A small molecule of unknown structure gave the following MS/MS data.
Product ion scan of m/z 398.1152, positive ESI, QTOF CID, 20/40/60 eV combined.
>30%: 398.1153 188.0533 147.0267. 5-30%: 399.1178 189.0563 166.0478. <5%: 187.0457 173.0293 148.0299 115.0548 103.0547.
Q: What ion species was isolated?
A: [M+H]+
Q: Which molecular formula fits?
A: C18H18F3N3O2S
Q: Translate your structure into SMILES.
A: Cc1nc(-c2cccc(CNC(=O)C3CCCN3C(=O)C(F)(F)F)c2)cs1
